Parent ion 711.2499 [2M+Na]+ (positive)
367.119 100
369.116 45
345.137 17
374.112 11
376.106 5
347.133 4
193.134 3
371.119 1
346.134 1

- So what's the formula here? C19H21ClN2O2
- Canonical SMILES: O=C(Cc1ccccc1Cl)N1CCN(c2ccccc2OC)CC1
- Instrument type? Bruker timsTOF Pro 2
- CE: stepped 20/40/60 eV
- CCS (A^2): 272.0
